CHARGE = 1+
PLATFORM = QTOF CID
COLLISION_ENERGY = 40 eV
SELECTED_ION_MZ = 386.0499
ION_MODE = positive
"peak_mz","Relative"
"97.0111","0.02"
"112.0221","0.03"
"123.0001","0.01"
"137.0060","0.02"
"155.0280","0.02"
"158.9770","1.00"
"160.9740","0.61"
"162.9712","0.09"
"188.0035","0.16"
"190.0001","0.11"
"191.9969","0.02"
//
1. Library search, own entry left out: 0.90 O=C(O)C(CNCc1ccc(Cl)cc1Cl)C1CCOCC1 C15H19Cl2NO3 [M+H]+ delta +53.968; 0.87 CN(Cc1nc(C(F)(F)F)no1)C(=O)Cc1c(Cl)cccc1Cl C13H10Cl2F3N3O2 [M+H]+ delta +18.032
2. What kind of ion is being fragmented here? [M+H]+
3. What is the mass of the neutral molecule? 385.0419
4. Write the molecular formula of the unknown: C16H17Cl2N3O2S
5. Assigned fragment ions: 188.0035 C8H8Cl2N+; 158.9770 C7H5Cl2+; 112.0221 C5H6NS+
6. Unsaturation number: 9
7. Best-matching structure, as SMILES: CN(Cc1ccc(Cl)c(Cl)c1)C(=O)CC(NC(N)=O)c1cccs1
